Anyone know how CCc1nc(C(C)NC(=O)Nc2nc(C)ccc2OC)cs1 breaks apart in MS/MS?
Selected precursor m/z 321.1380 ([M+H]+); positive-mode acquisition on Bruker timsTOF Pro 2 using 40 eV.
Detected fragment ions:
peak_mz	Intensity	Annotation
85.011	4
92.050	28	C6H6N+
122.061	5	C7H8NO+
124.064	3	C6H8N2O+
125.030	2	C6H7NS+
139.087	5	C7H11N2O+
140.053	47	C7H10NS+
142.049	3
150.043	10	C7H6N2O2+
165.067	100	C8H9N2O2+
CCS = 173.8
